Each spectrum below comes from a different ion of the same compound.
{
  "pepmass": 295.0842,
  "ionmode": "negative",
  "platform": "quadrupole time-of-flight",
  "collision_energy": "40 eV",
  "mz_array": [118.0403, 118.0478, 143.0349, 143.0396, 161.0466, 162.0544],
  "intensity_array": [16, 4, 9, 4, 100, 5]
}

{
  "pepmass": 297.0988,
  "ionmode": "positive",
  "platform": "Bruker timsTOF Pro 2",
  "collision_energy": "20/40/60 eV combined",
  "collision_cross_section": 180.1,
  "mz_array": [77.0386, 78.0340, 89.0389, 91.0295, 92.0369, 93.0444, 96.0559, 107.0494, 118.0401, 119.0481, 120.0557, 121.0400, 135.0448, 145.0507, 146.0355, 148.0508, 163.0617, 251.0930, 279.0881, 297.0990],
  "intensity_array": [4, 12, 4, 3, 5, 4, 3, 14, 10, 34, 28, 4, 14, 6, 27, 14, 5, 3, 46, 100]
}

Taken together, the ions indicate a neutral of 296.0915 from 295.0842 as [M-H]-; 296.0915 from 297.0988 as [M+H]+.
{"formula": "C15H12N4O3", "fragments": "from the [M+H]+ precursor, 279.0881 C15H11N4O2+, 148.0508 C7H6N3O+, 146.0355 C7H4N3O+, 120.0557 C6H6N3+, 119.0481 C8H7O+", "smiles": "O=C(O)c1ccc(CNC(=O)c2ccc3nncn3c2)cc1"}
